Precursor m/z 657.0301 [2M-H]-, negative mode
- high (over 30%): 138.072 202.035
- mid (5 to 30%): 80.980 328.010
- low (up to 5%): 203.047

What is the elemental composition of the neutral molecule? C13H12FNO4S2. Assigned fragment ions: 202.035 C8H9FNO2S-, 138.072 C8H9FN-, 80.980 C4HS-. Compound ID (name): 5-[ethyl(3-fluorophenyl)sulfamoyl]thiophene-3-carboxylic acid. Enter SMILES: CCN(c1cccc(F)c1)S(=O)(=O)c1cc(C(=O)O)cs1. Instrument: Bruker timsTOF Pro 2. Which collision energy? 40 eV. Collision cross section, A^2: 232.6.
